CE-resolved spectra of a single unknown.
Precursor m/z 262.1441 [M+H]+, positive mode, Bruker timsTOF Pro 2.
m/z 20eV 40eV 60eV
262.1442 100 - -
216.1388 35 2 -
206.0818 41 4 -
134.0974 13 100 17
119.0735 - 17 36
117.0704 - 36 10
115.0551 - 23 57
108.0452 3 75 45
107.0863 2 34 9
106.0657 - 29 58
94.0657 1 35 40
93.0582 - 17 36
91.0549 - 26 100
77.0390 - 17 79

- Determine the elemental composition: C15H19NO3
- Canonical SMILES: OC(=O)C(C)(C)c1ccc(NC(=O)CCC=C)cc1
